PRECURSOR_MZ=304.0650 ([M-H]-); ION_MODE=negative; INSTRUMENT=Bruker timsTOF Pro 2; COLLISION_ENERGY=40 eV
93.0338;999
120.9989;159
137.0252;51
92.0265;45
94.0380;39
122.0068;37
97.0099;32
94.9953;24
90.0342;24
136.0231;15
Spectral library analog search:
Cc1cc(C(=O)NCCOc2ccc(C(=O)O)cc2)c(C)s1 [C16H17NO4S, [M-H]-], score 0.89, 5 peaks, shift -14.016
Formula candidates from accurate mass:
C15H15NO4S (+0.3 ppm), C18H12ClN3 (+1.0 ppm), C10H22Cl2NO3P (+2.8 ppm), C15H13ClFN3O (-2.8 ppm), C7H11F4N5O4 (-8.0 ppm); 51 CHNOPSFCl formulas within 10 ppm
What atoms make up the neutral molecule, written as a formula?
C15H15NO4S
Deduce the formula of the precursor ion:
C15H14NO4S-
Identify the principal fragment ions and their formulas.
137.0252 C7H5O3-, 120.9989 C6H3NS-, 93.0338 C6H5O-
Unsaturation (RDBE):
9
Which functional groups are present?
carboxylic acid; amide; benzene ring; thiophene
Best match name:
4-{2-[(5-methylthiophen-2-yl)formamido]ethoxy}benzoic acid
What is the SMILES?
C(=O)(NCCOc1ccc(C(=O)O)cc1)c1ccc(C)s1
